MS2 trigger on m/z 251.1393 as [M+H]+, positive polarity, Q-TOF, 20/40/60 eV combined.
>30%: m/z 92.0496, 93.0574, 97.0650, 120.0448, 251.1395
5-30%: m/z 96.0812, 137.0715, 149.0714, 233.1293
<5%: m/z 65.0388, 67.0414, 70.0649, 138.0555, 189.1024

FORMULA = C13H18N2O3
GROUPS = amide, alcohol, pyridine
SMILES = CC1OCCC1(O)CNC(=O)Cc1cccnc1
